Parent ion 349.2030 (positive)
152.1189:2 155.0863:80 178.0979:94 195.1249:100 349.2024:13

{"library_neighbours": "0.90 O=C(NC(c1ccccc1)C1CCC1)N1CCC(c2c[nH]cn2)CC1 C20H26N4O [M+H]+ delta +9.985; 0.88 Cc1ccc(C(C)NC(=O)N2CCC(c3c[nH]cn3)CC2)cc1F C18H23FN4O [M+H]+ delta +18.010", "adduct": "[M+H]+", "formula": "C21H24N4O", "fragments": "195.1249 C9H15N4O+, 178.0979 C9H12N3O+, 155.0863 C12H11+", "smiles": "CC(NC(=O)N1CCC(c2c[nH]cn2)CC1)c1cccc2ccccc12", "name": "4-(1H-imidazol-4-yl)-N-[1-(naphthalen-1-yl)ethyl]piperidine-1-carboxamide", "instrument": "Bruker timsTOF Pro 2", "collision_energy": "20 eV", "ccs": "176.6"}
